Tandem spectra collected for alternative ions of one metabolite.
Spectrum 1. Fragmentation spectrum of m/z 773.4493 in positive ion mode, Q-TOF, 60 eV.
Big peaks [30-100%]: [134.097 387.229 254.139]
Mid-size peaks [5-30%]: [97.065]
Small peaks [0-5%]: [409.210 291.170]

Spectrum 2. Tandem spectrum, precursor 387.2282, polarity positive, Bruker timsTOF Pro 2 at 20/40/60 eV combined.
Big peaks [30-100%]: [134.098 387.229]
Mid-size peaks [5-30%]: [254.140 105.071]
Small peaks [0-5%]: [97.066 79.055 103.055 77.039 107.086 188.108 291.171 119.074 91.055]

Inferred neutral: 386.2210 from 773.4493 as [2M+H]+, 386.2209 from 387.2282 as [M+H]+
1. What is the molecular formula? C22H30N2O4
2. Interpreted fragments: from the [2M+H]+ precursor, 387.229 C22H31N2O4+; 254.139 C13H20NO4+; 134.097 C9H12N+; 97.065 C6H9O+
3. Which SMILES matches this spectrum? Cc1cccc(N2CC(C(=O)N3CC(C)OC4(CCOC4C)C3)CC2=O)c1C
